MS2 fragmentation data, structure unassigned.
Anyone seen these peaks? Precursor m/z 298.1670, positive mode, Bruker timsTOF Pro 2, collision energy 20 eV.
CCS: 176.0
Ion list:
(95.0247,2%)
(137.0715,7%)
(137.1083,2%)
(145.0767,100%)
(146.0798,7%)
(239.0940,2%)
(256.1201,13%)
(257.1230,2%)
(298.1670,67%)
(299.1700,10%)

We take [M+H]+, so the intact neutral weighs 298.1670 - 1.0073 = 297.1597 Da.
Formula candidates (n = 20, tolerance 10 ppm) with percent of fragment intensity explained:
C13H20FN5O2 -1.3 ppm, 81%
C8H21ClFN9 +1.6 ppm, 86%
C16H19N5O +2.6 ppm, 87%
C14H24N3O2P -3.0 ppm, 87%
Tied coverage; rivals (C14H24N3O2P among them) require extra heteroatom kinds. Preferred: C16H19N5O, +2.6 ppm, RDBE 10.
Going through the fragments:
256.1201 C13H14N5O+, loss of propene (C3H6)
145.0767 C9H9N2+, loss of C7H11N3O
137.0715 C7H9N2O+, loss of C9H11N3
Best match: CC(NC(=O)c1ccnn1C(C)C)c1nc2ccccc2[nH]1 [C16H19N5O]
